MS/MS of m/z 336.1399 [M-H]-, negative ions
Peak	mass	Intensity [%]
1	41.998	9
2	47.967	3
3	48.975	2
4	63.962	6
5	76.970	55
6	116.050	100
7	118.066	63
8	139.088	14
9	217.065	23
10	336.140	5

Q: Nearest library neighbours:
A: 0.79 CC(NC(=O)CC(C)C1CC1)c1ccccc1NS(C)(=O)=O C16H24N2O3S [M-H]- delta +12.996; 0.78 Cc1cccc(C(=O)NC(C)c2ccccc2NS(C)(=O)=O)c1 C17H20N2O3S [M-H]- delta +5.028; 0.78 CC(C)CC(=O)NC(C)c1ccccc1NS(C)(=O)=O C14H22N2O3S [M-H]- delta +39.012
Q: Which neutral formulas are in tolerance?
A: C10H22F3N3O6 (+3.3 ppm), C16H23N3O3S (+3.5 ppm), C14H25F2N3S2 (+4.1 ppm), C16H23F4NS (-4.6 ppm), C15H26Cl2FN3 (-4.8 ppm); 22 CHNOPSFCl formulas within 5 ppm
Q: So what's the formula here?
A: C16H23N3O3S
Q: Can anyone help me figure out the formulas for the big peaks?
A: 217.065 C8H13N2O3S-, 139.088 C7H11N2O-, 118.066 C8H8N-, 116.050 C8H6N-, 76.970 CHO2S-
Q: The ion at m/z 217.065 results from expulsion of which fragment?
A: C8H9N
Q: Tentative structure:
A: CS(=O)(=O)NCC1CCCCN1C(=O)N1CCc2ccccc21
Q: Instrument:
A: Orbitrap ID-X, MSn scans merged into one pseudo-MS2
Q: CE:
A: merged NCE 15/20/40/60
